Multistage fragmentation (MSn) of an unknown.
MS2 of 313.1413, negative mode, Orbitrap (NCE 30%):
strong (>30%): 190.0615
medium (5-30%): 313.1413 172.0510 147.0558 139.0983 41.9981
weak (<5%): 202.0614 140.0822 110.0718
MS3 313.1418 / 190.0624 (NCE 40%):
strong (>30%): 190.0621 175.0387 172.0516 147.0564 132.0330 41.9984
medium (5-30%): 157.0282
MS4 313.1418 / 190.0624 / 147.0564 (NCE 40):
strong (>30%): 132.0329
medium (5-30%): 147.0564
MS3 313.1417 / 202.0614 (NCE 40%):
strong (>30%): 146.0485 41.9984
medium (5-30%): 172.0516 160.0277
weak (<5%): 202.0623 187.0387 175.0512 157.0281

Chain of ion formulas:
C15H17N6O2-, minus C6H9N3 gives C9H8N3O2-, minus CHNO gives C8H7N2O-
C15H17N6O2-, minus C5H9N3 gives C10H8N3O2-
{"adduct": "[M-H]-", "formula": "C15H18N6O2", "smiles": "C(=O)(NCc1nc(C(C)C)n[nH]1)c1ccc2[nH]c(=O)n(C)c2c1"}
